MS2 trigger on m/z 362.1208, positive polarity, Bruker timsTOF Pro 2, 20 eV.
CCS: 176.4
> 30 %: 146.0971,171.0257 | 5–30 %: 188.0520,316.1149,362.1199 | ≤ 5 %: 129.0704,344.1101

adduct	[M+H]+
formula	C19H17F2NO4
smiles	c1cc(OC(F)F)ccc1C(=O)N1C(C(=O)O)CCC1c1ccccc1
